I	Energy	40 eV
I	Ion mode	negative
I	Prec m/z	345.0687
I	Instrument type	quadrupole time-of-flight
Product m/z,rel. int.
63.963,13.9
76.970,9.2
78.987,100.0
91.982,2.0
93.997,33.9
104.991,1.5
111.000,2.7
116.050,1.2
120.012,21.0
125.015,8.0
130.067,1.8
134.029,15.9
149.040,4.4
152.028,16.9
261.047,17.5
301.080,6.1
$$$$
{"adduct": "[M-H]-", "formula": "C14H19ClN2O4S", "smiles": "CC1CN(Cc2c(Cl)cccc2C(=O)O)CCN1S(C)(=O)=O", "name": "3-chloro-2-{[(3R)-4-methanesulfonyl-3-methylpiperazin-1-yl]methyl}benzoic acid"}
